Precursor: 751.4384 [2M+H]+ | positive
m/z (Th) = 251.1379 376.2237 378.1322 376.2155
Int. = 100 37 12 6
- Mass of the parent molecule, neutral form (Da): 375.2158
- Neutral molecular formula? C20H29N3O4
- What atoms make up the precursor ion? C40H59N6O8+
- Substructures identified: amide, urea, benzene ring
- Report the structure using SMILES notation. O=C(CCNC(=O)NC1CCCCC1)NCCc1ccc2c(c1)OCCO2
- Instrument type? Bruker timsTOF Pro 2
- Collision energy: 40 eV
- Collision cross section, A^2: 269.4
